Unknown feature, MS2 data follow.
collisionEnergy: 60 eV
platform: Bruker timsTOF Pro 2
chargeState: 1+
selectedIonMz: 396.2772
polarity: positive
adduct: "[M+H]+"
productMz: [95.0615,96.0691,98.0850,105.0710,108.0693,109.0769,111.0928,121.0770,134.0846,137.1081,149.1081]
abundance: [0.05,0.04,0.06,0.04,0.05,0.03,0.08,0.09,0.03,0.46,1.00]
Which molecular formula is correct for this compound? C23H33N5O
Structure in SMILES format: Cc1nc2n(c1CN1CCN(CC(=O)NC(C)c3ccccc3)CC1)CCCC2
